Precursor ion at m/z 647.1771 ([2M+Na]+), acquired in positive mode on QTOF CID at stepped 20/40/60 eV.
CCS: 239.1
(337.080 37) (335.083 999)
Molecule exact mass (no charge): 312.0932. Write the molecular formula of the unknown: C17H16N2O2S. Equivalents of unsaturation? 11.
